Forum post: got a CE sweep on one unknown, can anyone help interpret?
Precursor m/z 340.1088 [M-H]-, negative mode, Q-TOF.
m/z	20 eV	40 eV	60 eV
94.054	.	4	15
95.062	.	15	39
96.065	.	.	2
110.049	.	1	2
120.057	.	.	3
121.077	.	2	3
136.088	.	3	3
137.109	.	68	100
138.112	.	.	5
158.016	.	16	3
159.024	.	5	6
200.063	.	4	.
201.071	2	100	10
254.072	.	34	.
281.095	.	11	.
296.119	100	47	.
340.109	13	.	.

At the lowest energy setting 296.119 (C12H18N5O2S-) is the base peak; at the highest, 137.109 (C8H13N2-) is.
1. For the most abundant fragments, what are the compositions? 296.119 C12H18N5O2S-, 254.072 C9H12N5O2S-, 201.071 C8H13N2O2S-, 137.109 C8H13N2-, 95.062 C5H7N2-, 94.054 C5H6N2-
2. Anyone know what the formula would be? C13H19N5O4S
3. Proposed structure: Cc1nn(C(C)C)c(C)c1S(=O)(=O)Nc1cnn(C)c1C(=O)O
